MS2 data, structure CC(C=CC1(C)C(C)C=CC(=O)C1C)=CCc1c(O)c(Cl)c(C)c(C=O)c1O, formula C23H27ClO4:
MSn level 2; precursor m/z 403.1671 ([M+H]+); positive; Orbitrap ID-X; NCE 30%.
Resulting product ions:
strong (>30%): 199.0158 [C9H8ClO3+]
medium (5-30%): 163.0388 [C9H7O3+] 239.0472 [C12H12ClO3+]
